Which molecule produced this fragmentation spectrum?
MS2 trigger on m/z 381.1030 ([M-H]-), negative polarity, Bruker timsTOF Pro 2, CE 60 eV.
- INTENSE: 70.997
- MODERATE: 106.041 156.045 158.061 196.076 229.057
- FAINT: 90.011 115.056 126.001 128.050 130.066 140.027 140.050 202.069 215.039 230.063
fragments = 229.057 C11H9N4S-, 126.001 C5H4NOS-
formula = C19H18N4O3S
rdbe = 13
groups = carboxylic acid; amide; benzene ring; pyrazole; thiazole
smiles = Cc1nc(-c2cnn(C)c2)sc1C(=O)N1Cc2ccccc2CC1C(=O)O
